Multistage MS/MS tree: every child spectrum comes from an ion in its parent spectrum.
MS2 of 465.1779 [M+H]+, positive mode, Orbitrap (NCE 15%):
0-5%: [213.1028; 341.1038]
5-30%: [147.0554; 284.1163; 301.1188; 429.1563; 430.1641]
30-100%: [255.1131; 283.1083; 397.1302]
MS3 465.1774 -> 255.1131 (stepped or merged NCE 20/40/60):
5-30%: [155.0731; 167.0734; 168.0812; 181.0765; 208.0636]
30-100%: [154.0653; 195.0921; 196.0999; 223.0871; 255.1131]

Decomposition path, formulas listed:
C24H25N4O6+ -(C9H10N2O4)-> C15H15N2O2+
FORMULA	C24H24N4O6
SMILES	COC(=O)C(CC1(O)c2ccccc2N2C(=O)C(C)(C)N(O)C21)n1cnc2ccccc2c1=O
NAME	Tryptoquivaline R
